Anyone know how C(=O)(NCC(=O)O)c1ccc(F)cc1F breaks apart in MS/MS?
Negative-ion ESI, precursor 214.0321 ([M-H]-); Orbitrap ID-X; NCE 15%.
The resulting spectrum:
strong, over 30%: 113.0205 [C6H3F2-]; 120.0252 [C7H3FN-]; 150.0355 [C8H5FNO-]; 194.0253 [C9H5FNO3-]; 214.0315 [C9H6F2NO3-] | medium, 5 to 30%: 122.0408 [C7H5FN-]; 123.0248 [C7H4FO-]; 166.0305 [C8H5FNO2-]; 170.0418 [C8H6F2NO-] | weak, up to 5%: 100.0038 [C3H2NO3-]; 105.0216; 110.0409 [C6H5FN-]; 117.0217 [C7H3NO-]; 136.0199 [C7H3FNO-]; 138.0355 [C7H5FNO-]; 164.0147
